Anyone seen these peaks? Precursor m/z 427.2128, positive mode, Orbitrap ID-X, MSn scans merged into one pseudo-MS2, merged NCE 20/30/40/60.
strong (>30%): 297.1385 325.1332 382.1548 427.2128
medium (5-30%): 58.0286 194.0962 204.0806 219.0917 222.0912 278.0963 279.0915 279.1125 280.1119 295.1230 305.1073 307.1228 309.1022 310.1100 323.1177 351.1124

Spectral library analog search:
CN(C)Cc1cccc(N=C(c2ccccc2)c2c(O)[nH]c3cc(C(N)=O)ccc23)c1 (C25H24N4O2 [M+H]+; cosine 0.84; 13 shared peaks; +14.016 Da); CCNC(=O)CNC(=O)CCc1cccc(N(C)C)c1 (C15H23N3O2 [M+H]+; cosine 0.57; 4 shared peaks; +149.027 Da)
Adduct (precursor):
[M+H]+
Anyone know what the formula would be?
C26H26N4O2
Can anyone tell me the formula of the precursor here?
C26H27N4O2+
Which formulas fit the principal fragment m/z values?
382.1548 C24H20N3O2+, 325.1332 C22H17N2O+, 297.1385 C21H17N2+
What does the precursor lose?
C2H7N (dimethylamine or ethylamine) to 382.1548
Putative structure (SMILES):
CNC(=O)c1ccc2c(C(=Nc3cccc(CN(C)C)c3)c3ccccc3)c(O)[nH]c2c1
Identified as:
MEK inhibitor
